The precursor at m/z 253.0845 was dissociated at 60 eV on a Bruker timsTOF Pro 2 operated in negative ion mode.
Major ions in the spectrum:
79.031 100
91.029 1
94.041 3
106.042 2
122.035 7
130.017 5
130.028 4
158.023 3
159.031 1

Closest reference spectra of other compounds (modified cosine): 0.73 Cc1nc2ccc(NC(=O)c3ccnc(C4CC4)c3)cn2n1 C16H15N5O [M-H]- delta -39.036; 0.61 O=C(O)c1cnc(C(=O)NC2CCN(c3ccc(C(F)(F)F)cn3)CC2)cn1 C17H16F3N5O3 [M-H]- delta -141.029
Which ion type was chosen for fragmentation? [M-H]-
Formula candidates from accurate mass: C12H10N6O (+0.7 ppm), C11H14F4O2 (-4.8 ppm), C16H14O3 (-9.9 ppm); 24 CHNOPSFCl formulas within 10 ppm
From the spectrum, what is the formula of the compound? C12H10N6O
Parent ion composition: C12H9N6O-
Candidate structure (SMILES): Cc1nc2ccc(NC(=O)c3cncnc3)cn2n1
Proper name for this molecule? N-{2-methyl-[1,2,4]triazolo[1,5-a]pyridin-6-yl}pyrimidine-5-carboxamide
